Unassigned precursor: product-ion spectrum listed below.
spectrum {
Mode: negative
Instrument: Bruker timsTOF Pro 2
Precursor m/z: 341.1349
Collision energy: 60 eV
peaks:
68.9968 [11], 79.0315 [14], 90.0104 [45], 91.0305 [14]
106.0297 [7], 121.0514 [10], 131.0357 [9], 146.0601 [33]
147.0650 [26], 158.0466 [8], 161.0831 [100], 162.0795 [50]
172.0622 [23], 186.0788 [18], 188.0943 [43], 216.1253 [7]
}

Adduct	[M-H]-
Neutral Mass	342.1416
Fragments	188.0943 C9H10N5-; 186.0788 C9H8N5-; 172.0622 C8H6N5-; 161.0831 C8H9N4-; 91.0305 C5H3N2-
Formula	C14H17F3N6O
Groups	amide; pyrrolidine; pyrazole; pyrimidine; trifluoromethyl
Smiles	c1nn(C)c2nc(C)nc(N3CCCC3C(=O)NCC(F)(F)F)c12
